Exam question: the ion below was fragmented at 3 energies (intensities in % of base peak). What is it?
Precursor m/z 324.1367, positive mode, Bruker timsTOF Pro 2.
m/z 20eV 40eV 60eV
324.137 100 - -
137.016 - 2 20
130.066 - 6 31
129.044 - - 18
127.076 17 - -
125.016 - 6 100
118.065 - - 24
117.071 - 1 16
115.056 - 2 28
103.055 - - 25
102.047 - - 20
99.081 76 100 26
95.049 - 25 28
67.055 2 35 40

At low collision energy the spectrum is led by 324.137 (C17H23ClNO3+); at high energy, 125.016 (C7H6Cl+) takes over.
What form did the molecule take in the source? [M+H]+. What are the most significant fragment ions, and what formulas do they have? 137.016 C8H6Cl+; 130.066 C9H8N+; 127.076 C7H11O2+; 125.016 C7H6Cl+; 118.065 C8H8N+; 117.071 C9H9+; 115.056 C9H7+; 103.055 C8H7+. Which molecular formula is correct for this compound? C17H22ClNO3. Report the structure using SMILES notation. COCC1(C(=O)N2CCOC(c3ccc(Cl)cc3)C2)CCC1.
